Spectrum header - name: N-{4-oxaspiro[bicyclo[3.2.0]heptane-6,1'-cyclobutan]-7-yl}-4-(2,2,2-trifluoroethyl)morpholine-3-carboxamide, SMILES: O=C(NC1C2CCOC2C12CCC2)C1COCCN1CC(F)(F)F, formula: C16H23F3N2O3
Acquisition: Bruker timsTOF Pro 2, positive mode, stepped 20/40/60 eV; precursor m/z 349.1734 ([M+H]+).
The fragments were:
strong (over 30%) at m/z 168.0639 [C6H9F3NO+].
medium (5 to 30%) at m/z 112.0373 [C3H5F3N+] / 138.0534 [C5H7F3N+] / 140.0688 [C5H9F3N+] / 349.1738 [C16H24F3N2O3+].
weak (up to 5%) at m/z 92.0309 [C3H4F2N+] / 110.0217 [C3H3F3N+].
CCS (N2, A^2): 178.8
